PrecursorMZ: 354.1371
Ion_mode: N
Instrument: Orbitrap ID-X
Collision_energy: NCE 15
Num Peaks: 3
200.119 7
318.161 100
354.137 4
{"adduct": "[M+Cl]-", "formula": "C20H21N3O", "smiles": "O=C(Cc1ccccc1)N1CCC(c2nc3ccccc3[nH]2)CC1"}
